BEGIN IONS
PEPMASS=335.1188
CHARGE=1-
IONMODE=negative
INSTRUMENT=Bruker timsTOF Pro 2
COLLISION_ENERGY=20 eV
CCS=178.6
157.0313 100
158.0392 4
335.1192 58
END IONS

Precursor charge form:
[M-H]-
Formula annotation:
C15H20N4O3S
Structure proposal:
CCCn1c(SCC(=O)NCc2ccc(OC)cc2)n[nH]c1=O
